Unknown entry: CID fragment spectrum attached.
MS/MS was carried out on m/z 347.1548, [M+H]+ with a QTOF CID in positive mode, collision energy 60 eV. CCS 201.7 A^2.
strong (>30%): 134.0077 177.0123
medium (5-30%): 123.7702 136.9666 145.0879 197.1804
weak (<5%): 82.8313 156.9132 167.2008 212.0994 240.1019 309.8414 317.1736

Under [M+H]+, neutral M equals 347.1548 - 1.0073 = 346.1475 Da.
Even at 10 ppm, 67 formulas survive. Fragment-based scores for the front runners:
C15H27N2O3PS -1.4 ppm, 65%
C17H22N4O2S +3.4 ppm, 76%
C12H28FN2O4PS -4.7 ppm, 65%
Selected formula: C17H22N4O2S (error +3.4 ppm, RDBE 9).
Fragment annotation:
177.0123 C8H5N2OS+, loss of C9H18N2O
134.0077 C7H4NS+, loss of C10H19N3O2
Fragments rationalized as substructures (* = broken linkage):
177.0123 *C(=O)c1c[nH]nc1-c1ccsc1
Hence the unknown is O=C(c1c[nH]nc1-c1ccsc1)N1CCN(C2CCOCC2)CC1, corresponding to C17H22N4O2S.
